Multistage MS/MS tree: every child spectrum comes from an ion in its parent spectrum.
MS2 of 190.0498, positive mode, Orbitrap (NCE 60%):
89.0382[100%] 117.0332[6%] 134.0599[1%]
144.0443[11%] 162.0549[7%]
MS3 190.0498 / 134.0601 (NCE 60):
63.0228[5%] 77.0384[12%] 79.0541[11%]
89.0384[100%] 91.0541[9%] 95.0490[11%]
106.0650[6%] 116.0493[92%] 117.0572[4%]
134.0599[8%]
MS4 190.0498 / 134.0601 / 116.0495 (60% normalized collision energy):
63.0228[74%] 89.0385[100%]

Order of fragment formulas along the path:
C10H8NO3+, minus C2O2 gives C8H8NO+, minus H2O gives C8H6N+
Which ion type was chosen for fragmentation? [M+H]+. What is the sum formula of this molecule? C10H7NO3. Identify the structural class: Isoquinolines and derivatives. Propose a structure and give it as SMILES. O=C(O)c1cc2ccccc2c(=O)[nH]1. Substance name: 1-oxo-1,2-dihydroisoquinoline-3-carboxylic acid.
